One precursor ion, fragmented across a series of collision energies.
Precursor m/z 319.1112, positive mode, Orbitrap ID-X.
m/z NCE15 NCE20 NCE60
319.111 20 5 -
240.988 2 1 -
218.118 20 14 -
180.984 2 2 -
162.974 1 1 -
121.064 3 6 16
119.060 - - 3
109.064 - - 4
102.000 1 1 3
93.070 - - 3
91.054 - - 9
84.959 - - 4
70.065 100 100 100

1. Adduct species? [M+H]+
2. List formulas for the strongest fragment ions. 218.118 C13H16NO2+; 121.064 C8H9O+; 70.065 C4H8N+
3. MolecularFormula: C16H18N2O3S
4. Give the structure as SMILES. COc1ccccc1CC(=O)N1CCC(Oc2nccs2)C1
